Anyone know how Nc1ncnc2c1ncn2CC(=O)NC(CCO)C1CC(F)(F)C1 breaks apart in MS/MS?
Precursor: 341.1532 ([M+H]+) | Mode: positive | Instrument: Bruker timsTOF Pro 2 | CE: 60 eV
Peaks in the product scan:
strong (>30%): 136.062 148.062
medium (5-30%): 91.055 109.046 119.036 121.051
weak (<5%): 94.040 111.061
CCS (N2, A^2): 181.1
